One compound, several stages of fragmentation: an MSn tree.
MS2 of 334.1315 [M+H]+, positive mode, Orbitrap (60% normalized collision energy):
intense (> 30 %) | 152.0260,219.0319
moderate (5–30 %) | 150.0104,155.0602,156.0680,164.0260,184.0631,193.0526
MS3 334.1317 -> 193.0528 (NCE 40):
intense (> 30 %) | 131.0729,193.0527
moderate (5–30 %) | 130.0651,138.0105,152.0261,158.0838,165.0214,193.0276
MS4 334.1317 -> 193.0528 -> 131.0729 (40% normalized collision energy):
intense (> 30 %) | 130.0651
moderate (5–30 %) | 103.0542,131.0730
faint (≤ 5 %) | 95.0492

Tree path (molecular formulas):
C17H21ClN3O2+ -(C7H11NO2)-> C10H10ClN2+
formula	C17H20ClN3O2
smiles	Cc1c(C(=O)NC2(C)CCOCC2)cnn1-c1ccccc1Cl
